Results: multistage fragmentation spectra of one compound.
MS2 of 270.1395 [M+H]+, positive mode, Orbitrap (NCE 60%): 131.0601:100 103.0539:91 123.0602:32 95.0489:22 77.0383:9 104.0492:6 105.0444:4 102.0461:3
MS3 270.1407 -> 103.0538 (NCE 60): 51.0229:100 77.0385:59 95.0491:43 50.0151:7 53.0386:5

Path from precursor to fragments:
C16H17FN3+ -(C8H10FN3)-> C8H7+
formula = C16H16FN3
smiles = CC(NCc1ccc2cn[nH]c2c1)c1ccccc1F
